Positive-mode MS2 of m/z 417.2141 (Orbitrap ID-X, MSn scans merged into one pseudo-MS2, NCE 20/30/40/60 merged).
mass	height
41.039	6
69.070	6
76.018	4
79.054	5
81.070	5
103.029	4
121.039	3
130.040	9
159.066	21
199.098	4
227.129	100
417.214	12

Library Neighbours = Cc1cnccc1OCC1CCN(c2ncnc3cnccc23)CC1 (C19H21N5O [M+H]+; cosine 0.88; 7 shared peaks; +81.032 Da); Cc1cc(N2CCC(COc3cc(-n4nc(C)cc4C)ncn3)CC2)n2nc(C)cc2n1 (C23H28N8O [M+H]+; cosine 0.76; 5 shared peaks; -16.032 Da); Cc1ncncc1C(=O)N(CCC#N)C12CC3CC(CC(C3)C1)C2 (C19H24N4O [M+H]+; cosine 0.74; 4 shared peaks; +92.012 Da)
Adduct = [M+H]+
Formula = C22H24N8O
Fragments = 227.129 C13H15N4+, 159.066 C8H7N4+, 130.040 C7H4N3+
Smiles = Cc1cc(C)n(-c2cc(OCC3CCN(c4ncnc5cnccc45)CC3)ncn2)n1
